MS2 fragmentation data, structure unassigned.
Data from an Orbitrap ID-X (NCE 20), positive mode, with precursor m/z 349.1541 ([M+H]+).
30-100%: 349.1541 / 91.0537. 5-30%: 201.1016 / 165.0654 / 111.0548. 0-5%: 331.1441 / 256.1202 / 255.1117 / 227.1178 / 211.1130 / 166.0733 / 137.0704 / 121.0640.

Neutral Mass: 348.1474
Precursor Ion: C21H21N2O3+
Fragments: 227.1178 C14H15N2O+, 201.1016 C12H13N2O+, 166.0733 C8H10N2O2+, 165.0654 C8H9N2O2+, 137.0704 C7H9N2O+, 111.0548 C5H7N2O+, 91.0537 C7H7+
Diagnostic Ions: 91.0537 = benzyl/tropylium
Formula: C21H20N2O3
Rdbe: 13
Groups: amide, benzene ring, pyridine
Smiles: CC(Oc1ccccc1)C(=O)Nc1ncccc1OCc1ccccc1
